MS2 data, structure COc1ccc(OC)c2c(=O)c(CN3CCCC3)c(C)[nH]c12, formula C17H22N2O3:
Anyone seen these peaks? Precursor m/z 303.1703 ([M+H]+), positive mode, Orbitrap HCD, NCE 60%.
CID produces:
ions <- data.frame(masses = c(134.0599, 188.0705, 189.0783, 200.0704, 202.0498, 216.0654, 217.0732, 232.0967),
  heights = c(11, 21, 32, 53, 28, 100, 83, 27),
  assignment = c(NA, "C11H10NO2+", "C11H11NO2+", "C12H10NO2+", "C11H8NO3+", "C12H10NO3+", "C12H11NO3+", "C13H14NO3+"))
